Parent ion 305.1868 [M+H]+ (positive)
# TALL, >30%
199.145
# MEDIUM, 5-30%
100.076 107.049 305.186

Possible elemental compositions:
C10H24N8OS (+0.5 ppm), C17H24N2O3 (+2.7 ppm), C11H25N6O2P (+6.1 ppm), C12H24F4N2O2 (+7.0 ppm), C17H27ClF2 (+8.5 ppm); 16 CHNOPSFCl formulas within 10 ppm
Empirical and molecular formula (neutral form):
C17H24N2O3
For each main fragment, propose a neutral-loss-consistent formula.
199.145 C10H19N2O2+; 107.049 C7H7O+; 100.076 C5H10NO+
Motif-indicating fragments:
107.049 = hydroxybenzyl; 100.076 = methylene-morpholinium
Putative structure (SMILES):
CN1CCOC(C(=O)N(Cc2ccc(O)cc2)CC2CC2)C1
Which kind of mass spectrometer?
Bruker timsTOF Pro 2
Collision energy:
20 eV
Collision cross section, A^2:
176.2
